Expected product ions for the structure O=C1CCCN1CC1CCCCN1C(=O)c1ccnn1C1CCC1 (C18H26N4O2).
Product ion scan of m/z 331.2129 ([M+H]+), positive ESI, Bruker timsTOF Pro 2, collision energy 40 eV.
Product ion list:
strong (>30%): 95.0246 [C4H3N2O+] 165.1394 [C10H17N2+] 192.1139 [C10H14N3O+]
medium (5-30%): 98.0608 [C5H8NO+] 98.0970 [C6H12N+] 121.0768 [C7H9N2+] 124.0514 [C5H6N3O+] 149.0719 [C8H9N2O+] 183.1502 [C10H19N2O+] 246.1615 [C14H20N3O+]
weak (<5%): 107.0612 [C6H7N2+] 218.1291 [C12H16N3O+]
Collision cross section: 178.9
